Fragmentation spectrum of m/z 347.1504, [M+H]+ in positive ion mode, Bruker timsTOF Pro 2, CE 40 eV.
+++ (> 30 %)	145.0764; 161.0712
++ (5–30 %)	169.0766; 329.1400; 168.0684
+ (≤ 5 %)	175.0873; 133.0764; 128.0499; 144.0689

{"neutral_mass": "346.1430", "precursor_ion": "C20H19N4O2+", "fragments": "329.1400 C20H17N4O+; 169.0766 C11H9N2+; 168.0684 C11H8N2+; 161.0712 C9H9N2O+; 145.0764 C9H9N2+", "neutral_losses": "H2O (water) to 329.1400", "formula": "C20H18N4O2", "rdbe": "14", "groups": "amide, nitrile, benzene ring, pyridine", "smiles": "Cc1[nH]c(=O)c(C#N)c(C)c1CCC(=O)Nc1cccc2cccnc12", "name": "3-(5-cyano-2,4-dimethyl-6-oxo-1,6-dihydropyridin-3-yl)-N-(quinolin-8-yl)propanamide"}
